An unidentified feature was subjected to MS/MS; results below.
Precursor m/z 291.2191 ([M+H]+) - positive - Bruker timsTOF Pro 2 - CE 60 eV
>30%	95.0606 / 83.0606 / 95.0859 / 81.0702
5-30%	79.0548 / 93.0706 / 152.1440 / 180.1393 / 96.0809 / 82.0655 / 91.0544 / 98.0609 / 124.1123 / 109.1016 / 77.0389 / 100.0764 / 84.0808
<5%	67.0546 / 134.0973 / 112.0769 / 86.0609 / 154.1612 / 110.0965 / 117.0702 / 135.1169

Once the [M+H]+ adduct is accounted for, M = 291.2191 - 1.0073 = 290.2118 Da.
Candidates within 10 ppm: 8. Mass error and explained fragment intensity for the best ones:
C13H27FN4O2 +0.1 ppm, 60%
C16H26N4O +4.0 ppm, 99%
C9H23FN10 +9.3 ppm, 86%
Fragment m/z 152.1440 (C10H18N+) is derivable from C16H26N4O only; C9H23FN10 lacks the atoms for it.
Consensus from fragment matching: C16H26N4O (+4.0 ppm error, RDBE 6).
Assign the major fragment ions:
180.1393 C11H18NO+, loss of C5H9N3
152.1440 C10H18N+, loss of C6H9N3O
96.0809 C6H10N+, loss of C10H17N3O
95.0859 C7H11+, loss of C9H16N4O
95.0606 C5H7N2+, loss of C11H20N2O
93.0706 C7H9+, loss of C9H18N4O
83.0606 C4H7N2+, loss of C12H20N2O
81.0702 C6H9+, loss of C10H18N4O
79.0548 C6H7+, loss of C10H20N4O
Observed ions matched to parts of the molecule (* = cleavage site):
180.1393 *C(=O)N1CCCC2(CCCCC2)C1
152.1440 *N1CCCC2(CCCCC2)C1
95.0606 *Cc1c[nH]nc1C
83.0606 *c1c[nH]nc1C
Hence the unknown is C1CCC2(CC1)CCCN(C(=O)NCc1c[nH]nc1C)C2, corresponding to C16H26N4O.
